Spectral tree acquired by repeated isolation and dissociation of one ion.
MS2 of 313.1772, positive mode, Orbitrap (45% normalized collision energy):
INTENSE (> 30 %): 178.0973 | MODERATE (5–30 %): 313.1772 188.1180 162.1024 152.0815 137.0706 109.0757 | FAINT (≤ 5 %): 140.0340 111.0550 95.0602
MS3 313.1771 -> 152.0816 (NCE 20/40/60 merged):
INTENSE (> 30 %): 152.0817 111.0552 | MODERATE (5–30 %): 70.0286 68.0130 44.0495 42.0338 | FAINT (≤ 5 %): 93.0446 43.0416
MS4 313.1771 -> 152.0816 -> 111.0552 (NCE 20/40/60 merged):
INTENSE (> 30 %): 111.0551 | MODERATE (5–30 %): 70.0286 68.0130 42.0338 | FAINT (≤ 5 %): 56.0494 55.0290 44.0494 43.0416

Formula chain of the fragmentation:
C16H21N6O+ -(C9H11N3)-> C7H10N3O+ -(C2H3N)-> C5H7N2O+
Which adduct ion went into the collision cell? [M+H]+. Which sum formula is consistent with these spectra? C16H20N6O. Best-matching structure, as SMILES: c1c(OC)ncnc1N1CCN(c2ccnc(C3CC3)n2)CC1. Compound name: 2-Cyclopropyl-4-[4-(6-methoxypyrimidin-4-yl)piperazin-1-yl]pyrimidine.
